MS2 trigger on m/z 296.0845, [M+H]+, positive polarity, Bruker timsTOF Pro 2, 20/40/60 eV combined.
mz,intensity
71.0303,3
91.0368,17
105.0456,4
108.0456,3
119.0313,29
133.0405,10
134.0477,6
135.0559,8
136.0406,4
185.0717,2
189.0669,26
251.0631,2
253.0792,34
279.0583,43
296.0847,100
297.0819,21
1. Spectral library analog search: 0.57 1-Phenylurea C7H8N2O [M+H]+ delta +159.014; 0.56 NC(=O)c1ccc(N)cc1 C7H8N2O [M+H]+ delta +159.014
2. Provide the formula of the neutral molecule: C13H11F2N3O3
3. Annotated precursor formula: C13H12F2N3O3+
4. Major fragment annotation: 279.0583 C13H9F2N2O3+, 253.0792 C12H11F2N2O2+, 134.0477 C7H6N2O+, 119.0313 C5H5F2O+, 91.0368 C4H5F2+
5. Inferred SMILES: NC(=O)c1nc2cc(NC(=O)C3CC(F)(F)C3)ccc2o1
